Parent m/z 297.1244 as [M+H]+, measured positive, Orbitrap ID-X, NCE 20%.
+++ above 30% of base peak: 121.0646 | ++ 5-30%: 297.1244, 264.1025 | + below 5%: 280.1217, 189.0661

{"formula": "C17H16N2O3", "fragments": "264.1025 C17H14NO2+; 121.0646 C8H9O+", "diagnostic_ions": "121.0646 = methoxybenzyl", "rdbe": "11", "class": "Indoles and derivatives / Indolecarboxylic acids and derivatives", "smiles": "COc1ccc(Cn2ccc3ccc(C(=O)NO)cc32)cc1"}
